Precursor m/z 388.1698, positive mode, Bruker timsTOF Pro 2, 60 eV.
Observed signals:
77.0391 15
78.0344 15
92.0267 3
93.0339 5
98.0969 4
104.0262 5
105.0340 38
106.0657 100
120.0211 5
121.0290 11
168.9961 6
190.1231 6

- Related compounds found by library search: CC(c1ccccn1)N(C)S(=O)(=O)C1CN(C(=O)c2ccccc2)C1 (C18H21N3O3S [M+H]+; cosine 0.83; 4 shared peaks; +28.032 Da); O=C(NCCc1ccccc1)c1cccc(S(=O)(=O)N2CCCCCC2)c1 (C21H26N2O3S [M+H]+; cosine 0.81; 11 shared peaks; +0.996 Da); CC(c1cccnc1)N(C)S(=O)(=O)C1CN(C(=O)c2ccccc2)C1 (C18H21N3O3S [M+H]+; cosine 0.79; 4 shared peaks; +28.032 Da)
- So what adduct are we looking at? [M+H]+
- So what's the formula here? C20H25N3O3S
- Precursor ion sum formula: C20H26N3O3S+
- Anything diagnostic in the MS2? 105.0340 = benzoyl, 77.0391 = phenyl
- Predicted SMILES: C1CCCN(S(=O)(=O)c2cccc(C(=O)NCCc3ccccn3)c2)CC1
